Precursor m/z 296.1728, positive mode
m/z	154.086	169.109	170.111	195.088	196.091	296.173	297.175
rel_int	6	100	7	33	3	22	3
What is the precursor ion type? [M+H]+. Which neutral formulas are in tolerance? C13H21N5O3 (+3.7 ppm), C8H22ClN9O (+6.6 ppm), C10H25N5O3S (-7.7 ppm); 14 CHNOPSFCl formulas within 10 ppm. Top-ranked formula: C13H21N5O3. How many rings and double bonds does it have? 6. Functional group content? methoxy; urea; pyrimidine. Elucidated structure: COc1ncnc(N(C)C)c1NC(=O)NC1(C)CCOC1. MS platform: Bruker timsTOF Pro 2. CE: 20 eV.
